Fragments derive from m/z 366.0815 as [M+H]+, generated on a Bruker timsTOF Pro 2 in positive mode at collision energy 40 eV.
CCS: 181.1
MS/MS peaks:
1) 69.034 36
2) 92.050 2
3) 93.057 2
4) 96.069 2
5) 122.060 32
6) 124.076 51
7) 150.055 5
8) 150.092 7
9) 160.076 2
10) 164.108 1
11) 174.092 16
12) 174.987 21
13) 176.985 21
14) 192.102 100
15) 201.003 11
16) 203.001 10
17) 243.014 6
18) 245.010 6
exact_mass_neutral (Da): 365.0739. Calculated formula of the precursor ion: C16H21BrN3O2+. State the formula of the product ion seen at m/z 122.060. C7H8NO+. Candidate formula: C16H20BrN3O2. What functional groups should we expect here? amide, methoxy, benzene ring, pyrazole, aryl bromide. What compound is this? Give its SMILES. COc1ccc(NC(=O)CC(C)n2nc(C)c(Br)c2C)cc1.
